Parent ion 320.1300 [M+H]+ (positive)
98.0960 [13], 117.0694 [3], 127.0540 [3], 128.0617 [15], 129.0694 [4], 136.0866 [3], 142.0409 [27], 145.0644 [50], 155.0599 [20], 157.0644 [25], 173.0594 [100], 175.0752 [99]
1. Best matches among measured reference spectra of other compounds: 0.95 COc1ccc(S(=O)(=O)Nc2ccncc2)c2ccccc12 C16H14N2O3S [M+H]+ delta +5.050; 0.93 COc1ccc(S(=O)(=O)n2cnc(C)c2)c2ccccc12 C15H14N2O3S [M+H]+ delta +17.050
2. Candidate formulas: C12H21F4NO2S (-0.6 ppm), C17H21NO3S (-4.7 ppm), C11H20F3NO6 (-4.9 ppm); 21 CHNOPSFCl formulas within 5 ppm
3. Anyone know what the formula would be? C17H21NO3S
4. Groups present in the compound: methoxy; sulfonamide; benzene ring; piperidine
5. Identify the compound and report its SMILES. COc1ccc(S(=O)(=O)N2CCCC(C)C2)c2ccccc12
6. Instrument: Orbitrap ID-X
7. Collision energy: NCE 60%
